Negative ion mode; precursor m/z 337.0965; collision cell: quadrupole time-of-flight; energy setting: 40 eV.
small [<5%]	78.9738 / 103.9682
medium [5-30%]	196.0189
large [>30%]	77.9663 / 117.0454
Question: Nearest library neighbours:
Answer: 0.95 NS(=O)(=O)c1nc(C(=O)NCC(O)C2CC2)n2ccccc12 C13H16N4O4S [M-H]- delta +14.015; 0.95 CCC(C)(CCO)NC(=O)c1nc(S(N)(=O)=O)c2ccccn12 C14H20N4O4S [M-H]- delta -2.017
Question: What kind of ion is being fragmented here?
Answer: [M-H]-
Question: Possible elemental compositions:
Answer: C11H22ClF3N2O2S (-1.4 ppm), C14H18N4O4S (-3.3 ppm), C9H21F2N2O7P (-4.9 ppm), C16H22Cl2F2O (+6.5 ppm), C17H22O3S2 (+8.1 ppm); 80 CHNOPSFCl formulas within 10 ppm
Question: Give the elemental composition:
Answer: C14H18N4O4S
Question: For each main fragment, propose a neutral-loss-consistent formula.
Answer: 196.0189 C7H6N3O2S-, 117.0454 C7H5N2-, 77.9663 NO2S-
Question: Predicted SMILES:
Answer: c1ccc2c(S(N)(=O)=O)nc(C(=O)NCC3(C)CCOC3)n2c1
Question: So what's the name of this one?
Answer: N-[(3-methyloxolan-3-yl)methyl]-1-sulfamoylimidazo[1,5-a]pyridine-3-carboxamide
